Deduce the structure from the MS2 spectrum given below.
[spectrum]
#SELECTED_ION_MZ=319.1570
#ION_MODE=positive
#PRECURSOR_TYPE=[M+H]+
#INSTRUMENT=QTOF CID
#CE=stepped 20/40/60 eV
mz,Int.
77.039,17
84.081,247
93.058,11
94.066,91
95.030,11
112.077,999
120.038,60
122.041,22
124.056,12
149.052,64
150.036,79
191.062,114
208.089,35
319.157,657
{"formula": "C16H19FN4O2", "smiles": "Cc1nc(C(NC(=O)C2CCNCC2)c2ccccc2F)no1"}
